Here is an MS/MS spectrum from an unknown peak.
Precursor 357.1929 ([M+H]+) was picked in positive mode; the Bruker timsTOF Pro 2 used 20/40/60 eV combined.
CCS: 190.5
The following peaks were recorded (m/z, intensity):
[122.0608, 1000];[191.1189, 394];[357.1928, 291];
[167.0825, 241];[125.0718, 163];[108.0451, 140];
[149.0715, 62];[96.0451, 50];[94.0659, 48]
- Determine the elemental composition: C19H24N4O3
- What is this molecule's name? N-[(4-{[1-(1,5-dimethyl-1H-pyrrole-2-carbonyl)pyrrolidin-3-yl]oxy}pyridin-2-yl)methyl]acetamide
- SMILES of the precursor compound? CC(=O)NCc1cc(OC2CCN(C(=O)c3ccc(C)n3C)C2)ccn1
